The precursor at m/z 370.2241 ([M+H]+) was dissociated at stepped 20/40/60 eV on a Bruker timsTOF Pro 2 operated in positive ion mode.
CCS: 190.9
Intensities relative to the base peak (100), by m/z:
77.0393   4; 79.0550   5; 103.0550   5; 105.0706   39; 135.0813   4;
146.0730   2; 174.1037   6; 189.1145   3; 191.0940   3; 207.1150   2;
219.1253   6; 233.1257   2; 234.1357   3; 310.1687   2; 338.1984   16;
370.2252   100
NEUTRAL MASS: 369.2165
DIAGNOSTIC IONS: 77.0393 = phenyl
FORMULA: C20H27N5O2
RDBE: 10
GROUPS: amide, methoxy, secondary amine, aniline nitrogen, benzene ring, pyrrolidine, pyrimidine
SMILES: COCc1cccc(CNC2CCN(c3nc(C(N)=O)nc(C)c3C)C2)c1
NAME: 4-[(3R)-3-({[3-(methoxymethyl)phenyl]methyl}amino)pyrrolidin-1-yl]-5,6-dimethylpyrimidine-2-carboxamide
